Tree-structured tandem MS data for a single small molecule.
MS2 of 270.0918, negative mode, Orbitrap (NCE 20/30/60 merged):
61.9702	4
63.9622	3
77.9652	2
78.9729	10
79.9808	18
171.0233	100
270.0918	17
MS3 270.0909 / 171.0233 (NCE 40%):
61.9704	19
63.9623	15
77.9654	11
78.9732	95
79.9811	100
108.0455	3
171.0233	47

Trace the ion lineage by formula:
C11H16N3O3S-, minus C5H9NO gives C6H7N2O2S-
Adduct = [M-H]-
Formula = C11H17N3O3S
Class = Benzenesulfonamides
Name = Carbutamide
Smiles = CCCCNC(=O)NS(=O)(=O)c1ccc(N)cc1
